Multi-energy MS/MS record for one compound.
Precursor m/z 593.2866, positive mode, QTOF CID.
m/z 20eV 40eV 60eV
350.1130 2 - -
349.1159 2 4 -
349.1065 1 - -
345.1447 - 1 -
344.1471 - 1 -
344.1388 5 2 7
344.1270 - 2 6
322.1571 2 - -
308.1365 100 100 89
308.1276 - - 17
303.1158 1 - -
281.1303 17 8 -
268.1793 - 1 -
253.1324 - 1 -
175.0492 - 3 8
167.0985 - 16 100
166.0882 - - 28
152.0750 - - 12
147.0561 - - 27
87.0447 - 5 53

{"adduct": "[2M+Na]+", "fragments": "308.1365 C16H19N3NaO2+; 147.0561 C8H7N2O+", "formula": "C16H19N3O2", "smiles": "COc1ccc(CC2CCN(C(=O)c3cc[nH]n3)C2)cc1"}
